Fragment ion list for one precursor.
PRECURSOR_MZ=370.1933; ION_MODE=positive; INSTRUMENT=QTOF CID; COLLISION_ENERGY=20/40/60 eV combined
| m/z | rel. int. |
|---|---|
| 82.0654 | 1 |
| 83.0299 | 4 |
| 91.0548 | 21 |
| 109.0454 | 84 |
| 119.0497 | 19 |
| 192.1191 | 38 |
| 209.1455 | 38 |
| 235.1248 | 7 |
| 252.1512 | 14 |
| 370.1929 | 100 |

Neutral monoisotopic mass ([M+H]+): 370.1933 - 1.0073 = 369.1860 Da
Formula: C21H24FN3O2, +2.1 ppm, RDBE 11 (one of 52 candidates at 10 ppm).
Identify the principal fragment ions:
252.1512 C13H19FN3O+, loss of C8H6O
235.1248 C13H16FN2O+, loss of C8H9NO
209.1455 C12H18FN2+, loss of C9H7NO2
192.1191 C12H15FN+, loss of C9H10N2O2
109.0454 C7H6F+, loss of C14H19N3O2; fluorobenzyl
Matched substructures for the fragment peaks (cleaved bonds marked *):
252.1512 *NC(=O)NC1CCN(Cc2ccc(F)cc2)CC1
235.1248 *C(=O)NC1CCN(Cc2ccc(F)cc2)CC1
209.1455 *NC1CCN(Cc2ccc(F)cc2)CC1
192.1191 *C1CCN(Cc2ccc(F)cc2)CC1
Solution: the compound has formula C21H24FN3O2 and SMILES O=C(NC1CCN(Cc2ccc(F)cc2)CC1)NC1COc2ccccc21.
